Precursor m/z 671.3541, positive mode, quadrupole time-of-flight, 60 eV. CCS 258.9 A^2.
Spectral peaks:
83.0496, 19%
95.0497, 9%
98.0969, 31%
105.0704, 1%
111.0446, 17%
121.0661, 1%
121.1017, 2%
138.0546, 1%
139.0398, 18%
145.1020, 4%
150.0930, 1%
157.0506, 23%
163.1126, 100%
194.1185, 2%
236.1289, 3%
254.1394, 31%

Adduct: [2M+H]+
Formula: C18H25NO5
Smiles: Cc1ccc(C2CC(C)CCN2C(=O)C2=CC(O)C(O)C(O)C2)o1
Name: (1R,2S,3R)-5-[4-methyl-2-(5-methylfuran-2-yl)piperidine-1-carbonyl]cyclohex-4-ene-1,2,3-triol
